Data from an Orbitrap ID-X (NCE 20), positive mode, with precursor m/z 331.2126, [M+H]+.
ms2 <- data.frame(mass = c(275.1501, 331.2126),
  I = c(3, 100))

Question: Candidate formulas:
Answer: C18H26N4O2 (-0.8 ppm), C13H27ClN8 (+1.8 ppm), C13H26F4N4O (+3.2 ppm); 12 CHNOPSFCl formulas within 5 ppm
Question: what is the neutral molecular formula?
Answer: C18H26N4O2
Question: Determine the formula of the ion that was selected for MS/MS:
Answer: C18H27N4O2+
Question: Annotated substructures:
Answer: lactam, piperidine, morpholine, pyrrolidine, pyrimidine
Question: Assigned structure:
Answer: Cc1cc(N2C3CCC2CC2(C3)CN(C)C(=O)C(C)O2)nc(C)n1
